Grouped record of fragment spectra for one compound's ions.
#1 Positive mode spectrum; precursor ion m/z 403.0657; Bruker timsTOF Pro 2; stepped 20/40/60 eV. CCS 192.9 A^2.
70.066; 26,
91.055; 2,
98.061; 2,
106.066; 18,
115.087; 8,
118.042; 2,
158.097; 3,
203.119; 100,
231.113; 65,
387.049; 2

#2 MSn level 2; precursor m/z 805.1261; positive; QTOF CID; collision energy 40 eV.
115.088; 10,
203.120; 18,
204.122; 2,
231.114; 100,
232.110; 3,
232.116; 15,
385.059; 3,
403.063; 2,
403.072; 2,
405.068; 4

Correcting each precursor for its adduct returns 402.0584 from 403.0657 as [M+H]+; 402.0594 from 805.1261 as [2M+H]+.
1. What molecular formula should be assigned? C19H19BrN2O3
2. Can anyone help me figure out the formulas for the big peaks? from the [2M+H]+ precursor, 231.114 C13H15N2O2+, 115.088 C5H11N2O+
3. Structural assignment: O=C1NCCCC1NC(=O)C(Oc1ccc(Br)cc1)c1ccccc1
4. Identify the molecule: 2-(4-bromophenoxy)-N-(2-oxopiperidin-3-yl)-2-phenylacetamide
